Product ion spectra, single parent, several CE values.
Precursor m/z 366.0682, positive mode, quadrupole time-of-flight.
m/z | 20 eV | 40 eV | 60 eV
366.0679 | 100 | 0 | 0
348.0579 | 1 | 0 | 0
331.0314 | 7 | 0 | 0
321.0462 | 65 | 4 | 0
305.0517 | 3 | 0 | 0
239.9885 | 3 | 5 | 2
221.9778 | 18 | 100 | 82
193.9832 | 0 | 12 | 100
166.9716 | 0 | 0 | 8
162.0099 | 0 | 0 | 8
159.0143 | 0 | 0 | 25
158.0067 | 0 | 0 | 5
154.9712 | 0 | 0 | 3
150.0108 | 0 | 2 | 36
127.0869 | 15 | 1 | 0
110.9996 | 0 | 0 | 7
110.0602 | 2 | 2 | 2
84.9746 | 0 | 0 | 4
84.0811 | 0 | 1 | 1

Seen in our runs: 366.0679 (C16H17ClN3O3S+) tops the low-energy scan, 193.9832 (C9H5ClNS+) tops the high-energy scan.
Adduct: [M+H]+
Fragments: 321.0462 C15H14ClN2O2S+; 221.9778 C10H5ClNOS+; 193.9832 C9H5ClNS+; 159.0143 C9H5NS+; 127.0869 C6H11N2O+
Formula: C16H16ClN3O3S
Smiles: NC(=O)C1(O)CCCN(C(=O)c2csc(-c3cccc(Cl)c3)n2)C1
